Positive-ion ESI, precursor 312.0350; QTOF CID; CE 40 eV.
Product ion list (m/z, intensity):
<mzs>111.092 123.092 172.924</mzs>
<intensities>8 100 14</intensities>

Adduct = [M+H]+
Neutral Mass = 311.0269
Formula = C12H14BrN3O2
Fragments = 172.924 C5H2BrO2+, 123.092 C7H11N2+, 111.092 C6H11N2+
Rdbe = 7
Groups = amide; furan; pyrazole; aryl bromide
Smiles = Cc1nn(C)c(C)c1CNC(=O)c1ccc(Br)o1
